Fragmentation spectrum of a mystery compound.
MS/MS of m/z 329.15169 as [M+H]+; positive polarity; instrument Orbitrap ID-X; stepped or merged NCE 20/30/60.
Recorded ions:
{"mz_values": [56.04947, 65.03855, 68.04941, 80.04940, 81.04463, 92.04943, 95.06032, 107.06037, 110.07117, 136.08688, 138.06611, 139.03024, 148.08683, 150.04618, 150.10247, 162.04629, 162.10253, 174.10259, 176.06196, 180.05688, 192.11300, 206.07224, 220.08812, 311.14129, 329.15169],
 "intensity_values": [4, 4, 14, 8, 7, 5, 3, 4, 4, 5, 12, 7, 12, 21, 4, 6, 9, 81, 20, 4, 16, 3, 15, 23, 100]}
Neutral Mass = 328.1448
Precursor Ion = C16H18FN6O+
Fragments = 311.14129 C16H16FN6+; 192.11300 C10H14N3O+; 176.06196 C9H7FN3+; 174.10259 C10H12N3+; 150.04618 C7H5FN3+
Neutral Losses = H2O (water) to 311.14129
Formula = C16H17FN6O
Rdbe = 11
Groups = nitrile, pyridine, aryl fluoride
Smiles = N#Cc1cnc(NCC2CCC(c3nc(C4CC4)n[nH]3)O2)c(F)c1
